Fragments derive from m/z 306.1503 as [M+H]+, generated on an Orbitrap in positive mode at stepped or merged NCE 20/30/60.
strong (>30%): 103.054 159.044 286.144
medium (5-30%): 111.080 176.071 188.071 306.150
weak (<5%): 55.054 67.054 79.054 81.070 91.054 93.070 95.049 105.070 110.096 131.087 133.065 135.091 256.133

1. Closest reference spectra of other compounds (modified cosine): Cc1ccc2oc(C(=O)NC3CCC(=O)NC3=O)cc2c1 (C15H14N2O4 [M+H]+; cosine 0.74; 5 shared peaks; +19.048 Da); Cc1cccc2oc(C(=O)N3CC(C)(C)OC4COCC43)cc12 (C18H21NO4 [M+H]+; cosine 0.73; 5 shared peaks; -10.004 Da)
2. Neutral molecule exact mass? 305.1427
3. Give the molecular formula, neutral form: C17H20FNO3
4. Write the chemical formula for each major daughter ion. 286.144 C17H20NO3+; 159.044 C10H7O2+; 103.054 C8H7+
5. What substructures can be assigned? amide, benzene ring, furan
6. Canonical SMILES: Cc1cccc2oc(C(=O)NCC3(CF)CCOCC3)cc12
